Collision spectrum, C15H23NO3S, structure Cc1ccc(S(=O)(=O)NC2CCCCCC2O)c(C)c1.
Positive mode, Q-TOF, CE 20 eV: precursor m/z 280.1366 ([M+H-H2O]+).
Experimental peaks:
77.0386:2[C6H5+] 79.0546:3[C6H7+] 95.0860:11[C7H11+] 103.0546:3[C8H7+] 105.0702:100[C8H9+] 110.0972:4[C7H12N+] 123.0807:2 169.0323:86[C8H9O2S+] 186.0589:2[C8H12NO2S+] 198.0590:19[C9H12NO2S+] 280.1379:12[C15H22NO2S+]
Collision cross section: 168.3
